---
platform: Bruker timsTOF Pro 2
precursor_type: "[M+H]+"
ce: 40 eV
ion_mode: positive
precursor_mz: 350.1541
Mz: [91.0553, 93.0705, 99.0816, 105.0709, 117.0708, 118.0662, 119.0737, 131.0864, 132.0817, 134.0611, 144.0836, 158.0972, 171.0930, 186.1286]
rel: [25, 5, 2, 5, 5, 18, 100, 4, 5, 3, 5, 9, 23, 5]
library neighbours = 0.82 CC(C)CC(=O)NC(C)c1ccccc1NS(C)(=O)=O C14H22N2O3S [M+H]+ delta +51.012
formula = C17H23N3O3S
fragments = 171.0930 C11H11N2+, 119.0737 C8H9N+, 118.0662 C8H8N+, 105.0709 C8H9+, 91.0553 C7H7+
smiles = COCC1(S(=O)(=O)NCc2ccc(Cn3cccn3)cc2)CCC1
